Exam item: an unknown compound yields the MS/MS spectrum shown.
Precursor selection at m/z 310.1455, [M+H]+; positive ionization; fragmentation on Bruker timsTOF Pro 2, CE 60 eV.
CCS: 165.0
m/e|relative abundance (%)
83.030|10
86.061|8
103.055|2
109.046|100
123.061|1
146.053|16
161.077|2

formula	C16H20FNO4
smiles	CC(CC(=O)N1CCOC(C(=O)O)C1)Cc1cccc(F)c1
